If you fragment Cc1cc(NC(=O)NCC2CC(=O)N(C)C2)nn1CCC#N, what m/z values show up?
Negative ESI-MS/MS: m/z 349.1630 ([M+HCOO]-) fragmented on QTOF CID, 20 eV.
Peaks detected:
m/e = 96.0566; 122.0353; 250.1314; 303.1571
Relative intensity = 79; 126; 1000; 73
assignment = C4H6N3-; C5H4N3O-; C11H16N5O2-; C14H19N6O2-
